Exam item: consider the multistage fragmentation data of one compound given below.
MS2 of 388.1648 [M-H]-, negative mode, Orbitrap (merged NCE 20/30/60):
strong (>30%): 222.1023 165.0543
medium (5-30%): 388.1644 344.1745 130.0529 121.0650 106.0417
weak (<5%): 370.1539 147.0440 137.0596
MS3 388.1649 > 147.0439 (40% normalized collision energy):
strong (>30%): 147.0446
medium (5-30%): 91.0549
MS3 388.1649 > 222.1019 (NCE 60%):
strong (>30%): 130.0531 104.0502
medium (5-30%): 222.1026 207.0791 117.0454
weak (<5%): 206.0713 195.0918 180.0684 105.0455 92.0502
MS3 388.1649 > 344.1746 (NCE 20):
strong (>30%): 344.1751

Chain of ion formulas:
C23H22N3O3- -(C9H10O3)-> C14H12N3-
C23H22N3O3- -(CO2)-> C22H22N3O-
Molecular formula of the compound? C23H23N3O3. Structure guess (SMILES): CC1=CCC(C(=O)O)C(C(=O)Nc2ccc(-c3cn4cccc(C)c4n3)cc2)C1.
